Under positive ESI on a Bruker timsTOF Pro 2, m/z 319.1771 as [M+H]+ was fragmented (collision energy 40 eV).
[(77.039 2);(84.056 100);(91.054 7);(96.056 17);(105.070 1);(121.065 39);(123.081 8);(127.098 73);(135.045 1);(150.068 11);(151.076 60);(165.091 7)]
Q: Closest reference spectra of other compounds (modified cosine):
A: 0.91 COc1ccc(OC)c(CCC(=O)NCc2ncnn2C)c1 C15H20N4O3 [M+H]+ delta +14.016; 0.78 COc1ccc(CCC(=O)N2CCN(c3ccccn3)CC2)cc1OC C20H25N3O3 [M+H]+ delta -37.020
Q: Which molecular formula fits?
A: C16H22N4O3
Q: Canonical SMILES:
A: COc1ccc(OC)c(CCC(=O)N(C)Cc2nc(C)n[nH]2)c1
